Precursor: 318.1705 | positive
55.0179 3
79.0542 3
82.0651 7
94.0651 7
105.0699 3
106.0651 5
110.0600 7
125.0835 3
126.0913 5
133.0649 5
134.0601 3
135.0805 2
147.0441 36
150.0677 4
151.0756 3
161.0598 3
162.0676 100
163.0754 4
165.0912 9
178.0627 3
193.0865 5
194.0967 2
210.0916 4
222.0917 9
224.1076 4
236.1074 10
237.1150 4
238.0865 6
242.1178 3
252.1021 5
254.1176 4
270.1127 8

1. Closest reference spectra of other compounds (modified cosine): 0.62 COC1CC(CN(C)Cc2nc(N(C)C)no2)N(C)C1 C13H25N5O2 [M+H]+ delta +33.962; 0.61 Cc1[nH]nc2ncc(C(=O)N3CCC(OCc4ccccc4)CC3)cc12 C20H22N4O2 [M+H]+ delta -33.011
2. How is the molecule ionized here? [M+H]+
3. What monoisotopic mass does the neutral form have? 317.1627
4. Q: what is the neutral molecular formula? C18H23NO4
5. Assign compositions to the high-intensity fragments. 236.1074 C16H14NO+; 162.0676 C10H10O2+; 147.0441 C9H7O2+
6. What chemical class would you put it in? Quinolines and derivatives / Benzoquinolines
7. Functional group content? alcohol; methoxy; tertiary amine; benzene ring
8. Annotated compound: Galanthine
9. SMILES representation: N12CCC3=CC(OC)C(O)C(c4cc(OC)c(OC)cc4C1)C32
10. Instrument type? Orbitrap ID-X
11. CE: 60% (normalized)
